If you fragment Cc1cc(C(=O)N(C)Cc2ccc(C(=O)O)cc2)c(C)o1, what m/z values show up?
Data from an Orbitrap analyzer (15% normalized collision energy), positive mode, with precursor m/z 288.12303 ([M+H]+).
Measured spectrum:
[123.04371,248] "C7H7O2+"
[135.04376,328] "C8H7O2+"
[231.10156,22]
[288.12305,999] "C16H18NO4+"
